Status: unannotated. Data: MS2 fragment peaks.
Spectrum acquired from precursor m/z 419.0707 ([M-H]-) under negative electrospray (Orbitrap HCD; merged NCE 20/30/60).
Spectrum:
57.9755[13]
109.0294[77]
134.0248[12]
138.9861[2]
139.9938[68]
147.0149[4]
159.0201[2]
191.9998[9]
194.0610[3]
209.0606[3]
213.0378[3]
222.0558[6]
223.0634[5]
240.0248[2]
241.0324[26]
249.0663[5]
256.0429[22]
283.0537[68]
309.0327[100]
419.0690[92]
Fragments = 309.0327 C16H9N2O3S-; 283.0537 C15H11N2O2S-; 109.0294 C6H5O2-
Formula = C22H16N2O5S
Rdbe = 16
Smiles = O=C(Nc1nc(-c2ccc(O)c(O)c2)c(-c2ccccc2)s1)c1ccc(O)c(O)c1
Name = COH29
